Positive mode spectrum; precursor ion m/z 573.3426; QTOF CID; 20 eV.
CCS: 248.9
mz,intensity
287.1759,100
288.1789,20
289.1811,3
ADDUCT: [2M+H]+
FORMULA: C17H22N2O2
FRAGMENTS: 287.1759 C17H23N2O2+
